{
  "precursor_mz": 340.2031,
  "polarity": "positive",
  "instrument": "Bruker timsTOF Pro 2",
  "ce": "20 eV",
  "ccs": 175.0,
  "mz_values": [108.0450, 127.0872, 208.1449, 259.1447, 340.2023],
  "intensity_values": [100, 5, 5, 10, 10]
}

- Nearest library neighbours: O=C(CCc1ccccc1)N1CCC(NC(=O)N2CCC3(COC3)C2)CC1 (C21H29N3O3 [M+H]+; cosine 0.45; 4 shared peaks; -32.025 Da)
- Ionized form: [M+H]+
- Chemical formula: C20H25N3O2
- For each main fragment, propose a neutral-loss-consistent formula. 259.1447 C15H19N2O2+, 208.1449 C11H18N3O+, 127.0872 C6H11N2O+, 108.0450 C6H6NO+
- What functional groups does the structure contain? amide; benzene ring
- Compound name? 1-[4-(1-methyl-1H-pyrrole-2-carbonyl)-1,4-diazepan-1-yl]-3-phenylpropan-1-one
- Give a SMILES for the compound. Cn1cccc1C(=O)N1CCCN(C(=O)CCc2ccccc2)CC1
